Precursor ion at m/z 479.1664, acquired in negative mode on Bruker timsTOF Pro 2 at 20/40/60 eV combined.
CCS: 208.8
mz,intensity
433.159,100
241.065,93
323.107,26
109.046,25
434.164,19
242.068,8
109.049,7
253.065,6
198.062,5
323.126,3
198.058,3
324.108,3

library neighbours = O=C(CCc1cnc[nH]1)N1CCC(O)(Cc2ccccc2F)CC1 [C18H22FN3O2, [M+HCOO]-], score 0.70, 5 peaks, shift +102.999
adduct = [M+HCOO]-
candidate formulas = C22H27FN2O4S (+1.5 ppm), C13H32FN6O3PS2 (-3.9 ppm), C15H24F2N8O3S (+5.0 ppm), C13H26F3N6O5P (+6.4 ppm); 191 CHNOPSFCl formulas within 10 ppm
formula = C22H27FN2O4S
rdbe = 10
smiles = CC(C)NS(=O)(=O)c1cccc(C(=O)N2CCC(O)(Cc3ccccc3F)CC2)c1
